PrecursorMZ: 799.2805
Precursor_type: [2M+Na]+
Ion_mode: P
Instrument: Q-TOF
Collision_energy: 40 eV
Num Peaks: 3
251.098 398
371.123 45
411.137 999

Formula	C18H18F2N6O2
Precursor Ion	C36H36F4N12NaO4+
Name	3-{1-[2-(difluoromethoxy)phenyl]pyrrolidin-3-yl}-1-{[1,2,4]triazolo[1,5-a]pyridin-2-yl}urea
Smiles	O=C(Nc1nc2ccccn2n1)NC1CCN(c2ccccc2OC(F)F)C1
